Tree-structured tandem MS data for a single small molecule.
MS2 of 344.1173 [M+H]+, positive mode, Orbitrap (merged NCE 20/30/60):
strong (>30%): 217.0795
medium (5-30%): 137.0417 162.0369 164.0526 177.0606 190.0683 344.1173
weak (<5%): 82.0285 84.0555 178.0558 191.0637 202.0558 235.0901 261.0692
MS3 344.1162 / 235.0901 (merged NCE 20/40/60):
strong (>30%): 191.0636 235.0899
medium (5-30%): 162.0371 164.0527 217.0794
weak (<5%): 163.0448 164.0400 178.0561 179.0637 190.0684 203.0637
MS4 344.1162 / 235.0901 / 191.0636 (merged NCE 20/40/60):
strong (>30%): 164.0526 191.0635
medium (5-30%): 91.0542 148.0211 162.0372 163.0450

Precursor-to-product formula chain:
C16H18N5O2S+, minus C4H3N3O gives C12H15N2OS+, minus C2H4O gives C10H11N2S+
Question: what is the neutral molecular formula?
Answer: C16H17N5O2S
Question: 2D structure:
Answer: Cc1ccc(C)c2sc(N3CC(OC(=O)c4cn(C)nn4)C3)nc12
